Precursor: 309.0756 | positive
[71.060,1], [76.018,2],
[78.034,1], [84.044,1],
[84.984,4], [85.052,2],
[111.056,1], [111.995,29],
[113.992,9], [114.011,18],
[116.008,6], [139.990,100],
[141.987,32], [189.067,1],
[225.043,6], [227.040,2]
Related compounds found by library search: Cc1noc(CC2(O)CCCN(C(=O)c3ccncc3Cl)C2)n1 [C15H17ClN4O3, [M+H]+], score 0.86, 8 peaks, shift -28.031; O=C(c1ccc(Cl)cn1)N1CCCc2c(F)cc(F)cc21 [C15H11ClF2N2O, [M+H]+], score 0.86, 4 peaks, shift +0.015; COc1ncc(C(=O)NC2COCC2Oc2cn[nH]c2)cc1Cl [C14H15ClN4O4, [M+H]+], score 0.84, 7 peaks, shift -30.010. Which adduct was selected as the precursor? [M+H]+. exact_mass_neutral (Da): 308.0676. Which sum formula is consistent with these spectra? C13H13ClN4O3. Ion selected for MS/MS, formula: C13H14ClN4O3+. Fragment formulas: 139.990 C6H3ClNO+, 114.011 C5H5ClN+, 111.995 C5H3ClN+. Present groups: amide, pyridine, morpholine, aryl chloride. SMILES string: Cc1nc(C2CN(C(=O)c3ccncc3Cl)CCO2)no1. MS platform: Bruker timsTOF Pro 2. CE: 40 eV. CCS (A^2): 169.7.
